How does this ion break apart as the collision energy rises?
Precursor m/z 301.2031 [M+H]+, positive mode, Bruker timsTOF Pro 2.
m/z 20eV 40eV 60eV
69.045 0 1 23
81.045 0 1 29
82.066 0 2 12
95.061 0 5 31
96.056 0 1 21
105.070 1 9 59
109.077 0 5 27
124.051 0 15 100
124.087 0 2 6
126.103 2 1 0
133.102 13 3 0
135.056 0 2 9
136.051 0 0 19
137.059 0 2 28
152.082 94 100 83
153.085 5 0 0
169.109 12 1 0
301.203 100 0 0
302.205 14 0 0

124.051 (C5H6N3O+) becomes the base peak at high energy, while 301.203 (C17H25N4O+) holds that role at low energy.
{"fragments": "169.109 C7H13N4O+, 152.082 C7H10N3O+, 137.059 C6H7N3O+, 136.051 C6H6N3O+, 133.102 C10H13+, 124.051 C5H6N3O+, 109.077 C6H9N2+, 96.056 C4H6N3+", "formula": "C17H24N4O", "smiles": "CCc1nn(C)cc1NC(=O)NC(C)(C)c1ccccc1C"}
